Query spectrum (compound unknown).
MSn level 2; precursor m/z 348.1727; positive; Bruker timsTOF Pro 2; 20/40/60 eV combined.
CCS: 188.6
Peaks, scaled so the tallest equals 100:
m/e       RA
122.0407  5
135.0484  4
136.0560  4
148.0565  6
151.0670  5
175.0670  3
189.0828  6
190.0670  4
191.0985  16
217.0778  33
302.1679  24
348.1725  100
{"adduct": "[M+H]+", "formula": "C18H22FN3O3", "groups": "carboxylic acid; amide; benzene ring; pyrazole; aryl fluoride", "smiles": "O=C(NC(CC(C)C)C(=O)O)c1c(C)nn(-c2ccc(F)cc2)c1C"}
